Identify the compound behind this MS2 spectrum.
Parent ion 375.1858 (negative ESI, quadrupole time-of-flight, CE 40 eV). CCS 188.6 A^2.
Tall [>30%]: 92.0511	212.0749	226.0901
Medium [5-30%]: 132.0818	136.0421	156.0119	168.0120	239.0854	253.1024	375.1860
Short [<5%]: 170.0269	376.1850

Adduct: [M-H]-
Which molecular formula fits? C19H28N4O2S
Compound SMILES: c1(S(=O)(=O)NC(C)(C)C)ccccc1CNCc1cnccc1N(C)C
